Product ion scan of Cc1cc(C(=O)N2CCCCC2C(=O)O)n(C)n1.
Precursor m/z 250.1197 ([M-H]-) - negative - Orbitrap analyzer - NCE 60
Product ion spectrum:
MAJOR (30-100%): [54.0344]
MODERATE (5-30%): [95.0609 108.0449 110.0606]
MINOR (0-5%): [52.0188 81.0452]
